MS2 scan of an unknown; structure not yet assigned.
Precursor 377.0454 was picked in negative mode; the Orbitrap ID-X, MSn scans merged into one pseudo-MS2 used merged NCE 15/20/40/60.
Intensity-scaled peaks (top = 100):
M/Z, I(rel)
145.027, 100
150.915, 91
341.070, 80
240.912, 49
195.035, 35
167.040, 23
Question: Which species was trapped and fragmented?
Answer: [M+Cl]-
Question: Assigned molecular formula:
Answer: C14H13F3N4OS
Question: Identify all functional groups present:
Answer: amide; benzene ring; trifluoromethyl
Question: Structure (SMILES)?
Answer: Cc1nnc(N2CC(NC(=O)c3ccccc3C(F)(F)F)C2)s1
Question: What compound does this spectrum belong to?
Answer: N-[1-(5-Methyl-1,3,4-thiadiazol-2-yl)azetidin-3-yl]-2-(trifluoromethyl)benzamide
